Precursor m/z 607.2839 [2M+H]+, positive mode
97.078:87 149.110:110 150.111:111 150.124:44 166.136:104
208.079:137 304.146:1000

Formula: C16H18FN3O2
Fragments: 304.146 C16H19FN3O2+, 97.078 C5H9N2+
Smiles: Cc1c(C2CCCN2C(=O)c2cc(F)ccc2O)cnn1C
Instrument: Bruker timsTOF Pro 2
Collision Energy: stepped 20/40/60 eV
Ccs: 232.5
